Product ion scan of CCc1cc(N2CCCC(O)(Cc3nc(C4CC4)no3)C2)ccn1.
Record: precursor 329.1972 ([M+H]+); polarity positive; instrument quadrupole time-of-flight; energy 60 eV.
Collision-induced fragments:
Peak m/z: 205.134 190.111 177.103 162.115 149.108 135.092 134.084 107.073
rel_int: 100 20 17 34 74 44 14 19
ion: [C12H17N2O+] [C11H14N2O+] [C10H13N2O+] [C10H14N2+] [C9H13N2+] [C8H11N2+] [C8H10N2+] [C7H9N+]
